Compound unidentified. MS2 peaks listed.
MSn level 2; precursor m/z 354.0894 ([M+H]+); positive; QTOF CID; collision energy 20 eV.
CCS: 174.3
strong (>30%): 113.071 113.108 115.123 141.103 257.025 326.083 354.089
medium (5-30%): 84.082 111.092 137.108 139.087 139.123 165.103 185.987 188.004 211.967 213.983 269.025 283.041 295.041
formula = C15H17Cl2N5O
smiles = CN1CCCN(C(=O)c2cnnn2-c2c(Cl)cccc2Cl)CC1
